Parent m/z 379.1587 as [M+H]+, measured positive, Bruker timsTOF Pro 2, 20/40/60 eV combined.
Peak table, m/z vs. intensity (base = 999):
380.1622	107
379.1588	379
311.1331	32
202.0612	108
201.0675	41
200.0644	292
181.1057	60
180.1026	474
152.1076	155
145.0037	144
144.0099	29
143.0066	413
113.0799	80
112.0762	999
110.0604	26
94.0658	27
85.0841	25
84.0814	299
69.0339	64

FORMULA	C20H24ClFN2O2
SMILES	O=C(C1CC1)N1CCC(C(=O)N(Cc2c(F)cccc2Cl)C2CC2)CC1
NAME	N-[(2-chloro-6-fluorophenyl)methyl]-1-cyclopropanecarbonyl-N-cyclopropylpiperidine-4-carboxamide
